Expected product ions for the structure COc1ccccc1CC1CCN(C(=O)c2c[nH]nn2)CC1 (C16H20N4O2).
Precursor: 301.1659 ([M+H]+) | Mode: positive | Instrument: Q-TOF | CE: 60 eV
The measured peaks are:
<pre>
mz[77.039]=9 [C6H5+]
mz[82.066]=12 [C5H8N+]
mz[91.055]=100 [C7H7+]
mz[96.020]=68 [C3H2N3O+]
mz[115.056]=14 [C9H7+]
mz[121.066]=11 [C8H9O+]
mz[131.050]=14 [C9H7O+]
mz[146.074]=9
</pre>
Ion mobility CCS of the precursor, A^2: 175.3
